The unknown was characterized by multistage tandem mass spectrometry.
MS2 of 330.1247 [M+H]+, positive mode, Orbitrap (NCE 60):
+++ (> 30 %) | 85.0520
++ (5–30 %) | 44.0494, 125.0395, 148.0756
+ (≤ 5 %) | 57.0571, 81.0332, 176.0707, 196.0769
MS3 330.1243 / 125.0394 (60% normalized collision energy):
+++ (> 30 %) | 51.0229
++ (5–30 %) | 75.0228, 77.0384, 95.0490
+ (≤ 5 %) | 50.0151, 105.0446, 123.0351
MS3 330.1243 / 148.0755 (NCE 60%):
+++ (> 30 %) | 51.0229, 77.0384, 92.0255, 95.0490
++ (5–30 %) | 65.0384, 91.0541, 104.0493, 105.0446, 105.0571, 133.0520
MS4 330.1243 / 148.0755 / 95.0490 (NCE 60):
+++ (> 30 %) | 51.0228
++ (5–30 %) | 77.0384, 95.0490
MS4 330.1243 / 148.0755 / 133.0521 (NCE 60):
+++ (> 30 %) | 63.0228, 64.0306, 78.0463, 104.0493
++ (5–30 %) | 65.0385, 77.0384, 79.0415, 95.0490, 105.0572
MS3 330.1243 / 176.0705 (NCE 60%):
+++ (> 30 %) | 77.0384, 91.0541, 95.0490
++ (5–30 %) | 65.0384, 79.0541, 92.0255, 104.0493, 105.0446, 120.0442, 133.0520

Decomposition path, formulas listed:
C17H17FN3O3+, minus C10H11N3O2 gives C7H6FO+
C17H17FN3O3+, minus C8H7FN2O2 gives C9H10NO+, minus C3H3N gives C6H7O+
C17H17FN3O3+, minus C8H7FN2O2 gives C9H10NO+, minus CH3 gives C8H7NO+
C17H17FN3O3+, minus C7H7FN2O gives C10H10NO2+
Which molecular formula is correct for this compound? C17H16FN3O3
What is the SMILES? C(Cn1cc(-c2ccoc2)cn1)NC(=O)COc1ccccc1F
